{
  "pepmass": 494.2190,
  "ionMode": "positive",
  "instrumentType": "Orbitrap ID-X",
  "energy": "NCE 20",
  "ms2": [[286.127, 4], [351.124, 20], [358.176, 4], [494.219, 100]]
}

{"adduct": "[M+H]+", "formula": "C26H28FN5O4", "precursor_ion": "C26H29FN5O4+", "smiles": "O=C(C1CCN(c2ncccc2-c2nc(-c3cccc(F)c3)no2)CC1)N1CCC2(CC1)OCCO2"}
